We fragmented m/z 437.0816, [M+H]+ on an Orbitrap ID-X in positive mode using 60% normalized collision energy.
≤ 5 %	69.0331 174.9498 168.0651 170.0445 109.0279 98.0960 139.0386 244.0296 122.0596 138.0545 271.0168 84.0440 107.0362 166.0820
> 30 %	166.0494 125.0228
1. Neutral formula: C18H21BrN4O4
2. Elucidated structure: C1CC(COc2ncc(Br)cn2)CCN1C(=O)c1cn(C)c(=O)cc1OC
